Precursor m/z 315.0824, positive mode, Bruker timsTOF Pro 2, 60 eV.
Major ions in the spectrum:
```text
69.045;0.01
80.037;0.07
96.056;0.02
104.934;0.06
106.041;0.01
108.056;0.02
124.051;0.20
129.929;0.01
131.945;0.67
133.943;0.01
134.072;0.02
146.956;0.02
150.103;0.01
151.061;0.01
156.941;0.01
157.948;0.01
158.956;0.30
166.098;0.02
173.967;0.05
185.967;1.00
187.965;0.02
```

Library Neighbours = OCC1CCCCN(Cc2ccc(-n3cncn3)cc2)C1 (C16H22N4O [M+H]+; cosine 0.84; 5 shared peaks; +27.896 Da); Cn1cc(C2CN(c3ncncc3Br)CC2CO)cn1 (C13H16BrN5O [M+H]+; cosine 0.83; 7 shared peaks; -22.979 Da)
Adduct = [M+H]+
Formula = C12H19BrN4O
Precursor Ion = C12H20BrN4O+
Fragments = 185.967 C5H5BrN3+; 158.956 C4H4BrN2+; 80.037 C4H4N2+
Smiles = CCCNC(=O)CN(CCC)c1ncncc1Br
Name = 2-[(5-bromopyrimidin-4-yl)(propyl)amino]-N-propylacetamide
